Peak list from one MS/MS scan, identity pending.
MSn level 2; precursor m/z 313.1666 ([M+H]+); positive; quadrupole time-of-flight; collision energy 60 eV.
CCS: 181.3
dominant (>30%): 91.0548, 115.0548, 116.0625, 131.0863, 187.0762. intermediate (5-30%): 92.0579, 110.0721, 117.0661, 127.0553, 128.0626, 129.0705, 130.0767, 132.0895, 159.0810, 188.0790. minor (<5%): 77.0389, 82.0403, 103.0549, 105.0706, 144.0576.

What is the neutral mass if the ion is [M+H]+? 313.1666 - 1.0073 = 312.1593 Da.
31 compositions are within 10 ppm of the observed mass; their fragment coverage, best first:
C17H20N4O2 +2.2 ppm, 97%
C12H21ClN8 +5.0 ppm, 90%
C10H20N10S 0.0 ppm, 89%
Best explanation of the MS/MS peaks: C17H20N4O2 (+2.2 ppm, RDBE 10).
Main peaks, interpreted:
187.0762 C12H11O2+, loss of C5H10N4
159.0810 C11H11O+, loss of C6H10N4O
131.0863 C10H11+, loss of C7H10N4O2
129.0705 C10H9+, loss of C7H12N4O2
128.0626 C10H8+, loss of C7H13N4O2
127.0553 C10H7+, loss of C7H14N4O2
116.0625 C9H8+, loss of C8H13N4O2
115.0548 C9H7+, loss of C8H14N4O2
110.0721 C5H8N3+, loss of C12H13NO2
Substructures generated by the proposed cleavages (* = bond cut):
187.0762 *C(=O)c1oc2c(C)ccc(C)c2c1C
159.0810 *c1oc2c(C)ccc(C)c2c1C
110.0721 *Cc1nncn1CC
These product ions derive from CCn1cnnc1CNC(=O)c1oc2c(C)ccc(C)c2c1C, molecular formula C17H20N4O2.
